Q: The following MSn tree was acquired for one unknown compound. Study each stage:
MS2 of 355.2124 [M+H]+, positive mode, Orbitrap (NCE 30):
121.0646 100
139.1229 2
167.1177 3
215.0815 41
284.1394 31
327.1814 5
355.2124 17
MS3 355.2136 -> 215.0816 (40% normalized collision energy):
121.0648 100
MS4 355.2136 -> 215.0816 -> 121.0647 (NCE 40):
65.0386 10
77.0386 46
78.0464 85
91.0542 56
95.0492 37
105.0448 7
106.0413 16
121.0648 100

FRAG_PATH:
C20H27N4O2+ -(C8H16N2)-> C12H11N2O2+ -(C4H2N2O)-> C8H9O+
1. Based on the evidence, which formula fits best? C20H26N4O2
2. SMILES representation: C1CC(N2CCCC2)CN1C(=O)c1cnn(Cc2ccc(OC)cc2)c1
